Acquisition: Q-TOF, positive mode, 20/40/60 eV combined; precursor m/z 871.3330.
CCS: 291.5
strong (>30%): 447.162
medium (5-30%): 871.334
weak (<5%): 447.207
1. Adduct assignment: [2M+Na]+
2. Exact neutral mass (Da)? 424.1722
3. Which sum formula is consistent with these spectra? C20H23F3N4O3
4. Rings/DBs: 10
